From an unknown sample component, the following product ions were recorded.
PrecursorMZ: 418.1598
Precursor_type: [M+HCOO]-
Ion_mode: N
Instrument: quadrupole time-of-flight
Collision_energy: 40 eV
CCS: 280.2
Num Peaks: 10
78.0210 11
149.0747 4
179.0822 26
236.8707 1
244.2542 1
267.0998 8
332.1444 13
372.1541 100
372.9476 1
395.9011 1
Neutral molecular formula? C17H22F3N3O3
Structure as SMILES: O=C(C1COCCN1CC(F)(F)F)N1CCN(c2ccc(O)cc2)CC1
